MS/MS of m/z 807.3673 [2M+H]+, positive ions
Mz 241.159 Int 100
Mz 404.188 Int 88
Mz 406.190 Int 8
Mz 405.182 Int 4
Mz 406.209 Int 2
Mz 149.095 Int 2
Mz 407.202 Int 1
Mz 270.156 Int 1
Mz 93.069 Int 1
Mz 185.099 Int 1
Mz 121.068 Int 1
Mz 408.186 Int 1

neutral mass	403.1817
formula	C22H29NO4S
fragments	404.188 C22H30NO4S+; 241.159 C17H21O+
smiles	C12(c3ccc(OC)cc3)CC3CC(CC(C(=O)NC4CCS(=O)(=O)C4)(C3)C1)C2
instrument	Bruker timsTOF Pro 2
collision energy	stepped 20/40/60 eV
ccs	282.1
